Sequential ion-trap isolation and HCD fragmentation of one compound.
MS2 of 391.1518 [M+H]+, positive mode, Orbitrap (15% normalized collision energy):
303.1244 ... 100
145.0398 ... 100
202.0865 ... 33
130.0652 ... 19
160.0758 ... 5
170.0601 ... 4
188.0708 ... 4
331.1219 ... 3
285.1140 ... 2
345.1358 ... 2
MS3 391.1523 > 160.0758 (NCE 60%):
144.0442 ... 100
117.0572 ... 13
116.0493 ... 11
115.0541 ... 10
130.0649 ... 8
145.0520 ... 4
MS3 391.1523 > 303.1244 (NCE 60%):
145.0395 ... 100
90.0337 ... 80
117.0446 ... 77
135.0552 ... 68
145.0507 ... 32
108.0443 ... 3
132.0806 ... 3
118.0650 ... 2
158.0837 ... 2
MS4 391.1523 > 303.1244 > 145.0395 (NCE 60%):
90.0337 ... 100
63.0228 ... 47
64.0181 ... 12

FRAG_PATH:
C20H19N6O3+ -(C10H9N5O2)-> C10H10NO+
Question: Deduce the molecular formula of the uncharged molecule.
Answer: C20H18N6O3
Question: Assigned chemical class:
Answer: Benzoic acids and derivatives
Question: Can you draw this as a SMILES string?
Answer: c1cccc2c(CC(NC(=O)c3cccc(-n4cnnn4)c3)C(=O)OC)c[nH]c12
